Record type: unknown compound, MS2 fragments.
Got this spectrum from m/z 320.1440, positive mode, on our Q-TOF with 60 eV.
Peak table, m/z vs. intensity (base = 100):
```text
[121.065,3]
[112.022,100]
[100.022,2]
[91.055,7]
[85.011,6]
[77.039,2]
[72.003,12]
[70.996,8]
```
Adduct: [M+H]+
Formula: C16H21N3O2S
Smiles: Cc1ccc(OCC(C)NC(=O)NCc2nc(C)cs2)cc1
